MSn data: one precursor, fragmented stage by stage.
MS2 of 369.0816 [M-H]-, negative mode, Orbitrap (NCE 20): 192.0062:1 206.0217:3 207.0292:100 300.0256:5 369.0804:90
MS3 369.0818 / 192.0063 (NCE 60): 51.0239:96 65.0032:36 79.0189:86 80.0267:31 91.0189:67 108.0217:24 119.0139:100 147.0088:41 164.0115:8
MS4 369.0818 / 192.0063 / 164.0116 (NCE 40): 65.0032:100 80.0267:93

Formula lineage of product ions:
C16H17O10-, minus C7H13O5 gives C9H4O5-, minus CO gives C8H4O4-
Question: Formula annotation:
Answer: C16H18O10
Question: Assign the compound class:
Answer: Coumarins and derivatives / Coumarin glycosides
Question: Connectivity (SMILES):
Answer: COc1cc2ccc(=O)oc2c(OC2OC(CO)C(O)C(O)C2O)c1O
Question: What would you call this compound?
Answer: Fraxin
